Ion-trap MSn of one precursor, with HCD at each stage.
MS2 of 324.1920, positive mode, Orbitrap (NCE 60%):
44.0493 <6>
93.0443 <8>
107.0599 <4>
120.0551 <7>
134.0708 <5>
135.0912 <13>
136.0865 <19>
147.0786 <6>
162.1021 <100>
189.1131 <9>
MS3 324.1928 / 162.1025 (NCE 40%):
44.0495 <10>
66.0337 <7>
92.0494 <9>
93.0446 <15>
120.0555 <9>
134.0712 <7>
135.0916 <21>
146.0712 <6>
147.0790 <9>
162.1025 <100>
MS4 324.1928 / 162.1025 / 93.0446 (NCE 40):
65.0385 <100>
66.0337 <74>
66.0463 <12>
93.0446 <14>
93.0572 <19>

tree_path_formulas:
C17H22N7+, minus C8H10N4 gives C9H12N3+, minus C4H7N gives C5H5N2+
- Ionization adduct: [M+H]+
- Anyone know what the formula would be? C17H21N7
- Annotated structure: c1(N2CCN(c3ncncc3C)CC2)cc(C)nc2cc(C)nn12
